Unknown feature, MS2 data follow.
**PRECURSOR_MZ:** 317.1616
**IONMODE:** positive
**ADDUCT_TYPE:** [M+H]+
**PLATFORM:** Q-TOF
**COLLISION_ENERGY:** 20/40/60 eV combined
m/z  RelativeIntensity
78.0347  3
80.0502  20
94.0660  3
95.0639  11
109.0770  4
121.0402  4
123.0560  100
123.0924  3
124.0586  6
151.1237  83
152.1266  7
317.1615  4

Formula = C16H20N4O3
Smiles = c1(C)c(C(CC)NC(=O)c2cc(C(=O)O)ccn2)c(C)nn1C
